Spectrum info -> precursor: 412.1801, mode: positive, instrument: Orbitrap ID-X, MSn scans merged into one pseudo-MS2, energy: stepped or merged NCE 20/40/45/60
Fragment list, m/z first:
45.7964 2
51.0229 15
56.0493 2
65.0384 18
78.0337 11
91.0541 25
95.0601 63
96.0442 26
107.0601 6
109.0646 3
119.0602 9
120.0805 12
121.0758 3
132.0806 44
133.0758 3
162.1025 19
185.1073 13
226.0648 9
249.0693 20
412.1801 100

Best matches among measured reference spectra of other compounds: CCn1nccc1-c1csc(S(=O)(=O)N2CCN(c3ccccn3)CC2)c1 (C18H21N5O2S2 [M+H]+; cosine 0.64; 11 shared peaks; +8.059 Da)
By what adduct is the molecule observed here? [M+H]+
Which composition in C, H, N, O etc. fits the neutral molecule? C21H25N5O2S
Rings/DBs: 12
Functional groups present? sulfonamide; benzene ring; pyridine; piperazine; pyrazole
Inferred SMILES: Cc1ccc(-n2nc(C)c(S(=O)(=O)N3CCN(c4ccccn4)CC3)c2C)cc1
What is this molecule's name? 1-{[3,5-DIMETHYL-1-(4-METHYLPHENYL)-1H-PYRAZOL-4-YL]SULFONYL}-4-(PYRIDIN-2-YL)PIPERAZINE
